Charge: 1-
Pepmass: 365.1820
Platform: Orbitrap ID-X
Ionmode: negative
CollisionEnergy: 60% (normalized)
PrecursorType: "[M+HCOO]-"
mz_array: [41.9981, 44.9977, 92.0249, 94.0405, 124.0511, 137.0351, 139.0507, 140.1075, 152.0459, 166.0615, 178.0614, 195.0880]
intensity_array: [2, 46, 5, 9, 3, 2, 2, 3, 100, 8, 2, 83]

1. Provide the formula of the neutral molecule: C16H24N4O3
2. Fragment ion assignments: 195.0880 C8H11N4O2-, 166.0615 C7H8N3O2-, 152.0459 C6H6N3O2-, 94.0405 C4H4N3-, 44.9977 CHO2-
3. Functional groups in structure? ester; amide; methoxy; pyrimidine
4. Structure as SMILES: C1CCCCC1CC(=O)NCCNc1ccnc(C(=O)OC)n1
